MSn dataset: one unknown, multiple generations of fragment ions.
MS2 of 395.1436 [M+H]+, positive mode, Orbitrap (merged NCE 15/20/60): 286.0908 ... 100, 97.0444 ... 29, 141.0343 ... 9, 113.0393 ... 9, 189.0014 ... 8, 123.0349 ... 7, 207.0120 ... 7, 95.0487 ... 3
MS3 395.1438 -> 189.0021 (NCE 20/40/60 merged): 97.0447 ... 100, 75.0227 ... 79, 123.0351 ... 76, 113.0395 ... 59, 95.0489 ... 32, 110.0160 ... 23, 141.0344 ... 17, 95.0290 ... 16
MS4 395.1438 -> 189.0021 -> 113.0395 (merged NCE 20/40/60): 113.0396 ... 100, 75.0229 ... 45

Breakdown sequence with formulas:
C19H24FN2O4S+ -(C12H18N2O)-> C7H6FO3S+ -(CO2S)-> C6H6FO+
formula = C19H23FN2O4S
smiles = C1CN(S(=O)(=O)c2cc(F)ccc2OC)CCC1COc1ncccc1C
